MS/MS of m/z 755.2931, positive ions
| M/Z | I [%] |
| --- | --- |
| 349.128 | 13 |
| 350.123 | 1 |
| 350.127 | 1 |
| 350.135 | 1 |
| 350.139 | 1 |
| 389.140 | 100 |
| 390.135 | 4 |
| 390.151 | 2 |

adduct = [2M+Na]+
formula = C17H20F2N4O3
instrument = Bruker timsTOF Pro 2
collision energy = 20/40/60 eV combined
